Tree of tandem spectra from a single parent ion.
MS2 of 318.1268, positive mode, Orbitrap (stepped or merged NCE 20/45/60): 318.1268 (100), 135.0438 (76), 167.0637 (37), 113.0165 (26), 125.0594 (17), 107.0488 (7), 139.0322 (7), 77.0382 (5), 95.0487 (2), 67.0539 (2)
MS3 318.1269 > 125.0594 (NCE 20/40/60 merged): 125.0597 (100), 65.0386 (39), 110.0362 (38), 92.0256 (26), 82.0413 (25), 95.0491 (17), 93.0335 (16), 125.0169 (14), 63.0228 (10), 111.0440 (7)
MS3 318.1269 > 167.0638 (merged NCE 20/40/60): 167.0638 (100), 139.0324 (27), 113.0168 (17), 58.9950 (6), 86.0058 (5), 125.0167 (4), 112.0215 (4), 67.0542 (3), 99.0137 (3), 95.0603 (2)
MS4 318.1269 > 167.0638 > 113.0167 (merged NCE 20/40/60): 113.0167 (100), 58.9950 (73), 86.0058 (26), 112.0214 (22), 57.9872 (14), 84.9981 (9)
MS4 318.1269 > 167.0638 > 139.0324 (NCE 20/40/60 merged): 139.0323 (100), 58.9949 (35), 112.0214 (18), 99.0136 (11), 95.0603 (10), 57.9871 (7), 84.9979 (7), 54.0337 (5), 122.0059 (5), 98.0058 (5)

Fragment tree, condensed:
C16H20N3O2S+ -(C8H9NO2)-> C8H11N2S+ -(C4H6)-> C4H5N2S+
C16H20N3O2S+ -(C8H9NO2)-> C8H11N2S+ -(C2H4)-> C6H7N2S+
Adduct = [M+H]+
Formula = C16H19N3O2S
Smiles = s1ccnc1N1CCCC1CNC(=O)c1cccc(OC)c1
